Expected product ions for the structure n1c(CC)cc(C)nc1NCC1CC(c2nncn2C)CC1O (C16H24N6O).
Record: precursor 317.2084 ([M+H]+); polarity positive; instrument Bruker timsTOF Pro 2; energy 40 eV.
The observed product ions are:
W (0-5%):
77.0392, 94.0655, 97.0645, 121.0765, 134.0716, 160.0883, 202.1348, 216.1504, 299.1998
M (5-30%):
79.0550, 84.0565, 138.1031, 146.0715, 147.0797
S (30-100%):
150.1030, 162.1029
Collision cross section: 174.6
